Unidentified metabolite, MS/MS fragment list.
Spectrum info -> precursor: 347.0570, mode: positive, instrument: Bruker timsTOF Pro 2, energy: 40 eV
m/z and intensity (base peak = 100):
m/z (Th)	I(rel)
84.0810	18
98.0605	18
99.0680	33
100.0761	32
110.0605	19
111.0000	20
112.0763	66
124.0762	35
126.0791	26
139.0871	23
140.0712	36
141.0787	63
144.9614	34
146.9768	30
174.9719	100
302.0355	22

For [M+H]+ the neutral molecule weighs 347.0570 - 1.0073 = 346.0497.
124 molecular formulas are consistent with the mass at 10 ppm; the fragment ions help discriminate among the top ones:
C10H17ClFN2O6P +0.1 ppm, 96%
C9H13ClF2N4O6 +1.6 ppm, 95%
C14H16Cl2N2O4 +2.9 ppm, 100%
Note: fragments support C14H16Cl2N2O4 best. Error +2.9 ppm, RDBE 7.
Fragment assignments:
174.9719 C7H5Cl2O+, loss of C7H12N2O3
141.0787 C7H11NO2+, loss of C7H6Cl2NO2
140.0712 C7H10NO2+, loss of C7H7Cl2NO2
124.0762 C7H10NO+, loss of C7H7Cl2NO3
112.0763 C6H10NO+, loss of C8H7Cl2NO3
Bond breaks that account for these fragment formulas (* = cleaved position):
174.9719 *COc1ccc(Cl)c(Cl)c1
141.0787 *CC(=O)N1CCCC(*)(O)C1
140.0712 *CC(=O)N1CCCC(*)(O)C1
Verdict: 1-[2-(3,4-dichlorophenoxy)acetyl]-3-hydroxypiperidine-3-carboxamide, formula C14H16Cl2N2O4, SMILES NC(=O)C1(O)CCCN(C(=O)COc2ccc(Cl)c(Cl)c2)C1.
